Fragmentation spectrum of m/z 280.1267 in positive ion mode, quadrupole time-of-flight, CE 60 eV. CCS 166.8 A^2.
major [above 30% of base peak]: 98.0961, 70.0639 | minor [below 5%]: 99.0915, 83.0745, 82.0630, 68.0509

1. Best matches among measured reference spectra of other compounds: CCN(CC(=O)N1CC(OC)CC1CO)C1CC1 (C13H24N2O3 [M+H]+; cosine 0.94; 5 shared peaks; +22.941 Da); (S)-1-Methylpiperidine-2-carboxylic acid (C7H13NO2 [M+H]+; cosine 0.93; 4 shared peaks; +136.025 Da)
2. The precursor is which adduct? [M+H]+
3. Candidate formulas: C11H16F3N3O2 (-0.1 ppm), C14H15F2N3O (+4.0 ppm), C13H17N3O4 (-8.9 ppm), C7H12F3N9 (+9.5 ppm); 19 CHNOPSFCl formulas within 10 ppm
4. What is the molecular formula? C14H15F2N3O
5. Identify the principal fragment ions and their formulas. 98.0961 C6H12N+; 83.0745 C5H9N+; 70.0639 C4H8N+; 68.0509 C4H6N+
6. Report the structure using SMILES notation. CN1CCCCC1c1nc(-c2ccc(F)c(F)c2)no1
